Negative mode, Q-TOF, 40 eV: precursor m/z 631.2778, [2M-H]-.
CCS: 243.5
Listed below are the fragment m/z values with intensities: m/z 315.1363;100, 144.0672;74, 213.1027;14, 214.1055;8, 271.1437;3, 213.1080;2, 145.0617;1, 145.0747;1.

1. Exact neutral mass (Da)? 316.1423
2. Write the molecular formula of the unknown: C17H20N2O4
3. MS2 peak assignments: 315.1363 C17H19N2O4-; 271.1437 C16H19N2O2-; 213.1027 C13H13N2O-; 144.0672 C6H10NO3-
4. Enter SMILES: O=C(O)CC1COCCN1C(=O)CCc1ccc2[nH]ccc2c1
